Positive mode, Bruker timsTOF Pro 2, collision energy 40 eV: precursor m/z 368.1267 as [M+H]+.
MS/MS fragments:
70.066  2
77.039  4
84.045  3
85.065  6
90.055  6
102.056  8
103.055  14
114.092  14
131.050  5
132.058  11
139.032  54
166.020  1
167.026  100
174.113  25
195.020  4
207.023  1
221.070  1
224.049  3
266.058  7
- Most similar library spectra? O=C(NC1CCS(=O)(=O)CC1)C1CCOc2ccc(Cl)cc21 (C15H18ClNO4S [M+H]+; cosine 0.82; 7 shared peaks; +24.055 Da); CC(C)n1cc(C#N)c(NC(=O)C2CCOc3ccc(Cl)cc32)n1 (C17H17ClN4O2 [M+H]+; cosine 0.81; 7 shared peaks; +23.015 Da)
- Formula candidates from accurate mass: C9H15F6N7O2 (+0.8 ppm), C18H22ClNO5 (+2.1 ppm), C16H18FN3O6 (+4.0 ppm); 97 CHNOPSFCl formulas within 10 ppm
- What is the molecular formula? C18H22ClNO5
- Proposed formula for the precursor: C18H23ClNO5+
- Product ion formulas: 174.113 C8H16NO3+, 167.026 C9H8ClO+, 139.032 C8H8Cl+
- Tentative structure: C(CN(C(=O)C1COc2ccc(Cl)cc2C1)C1CCOCC1)C(=O)O
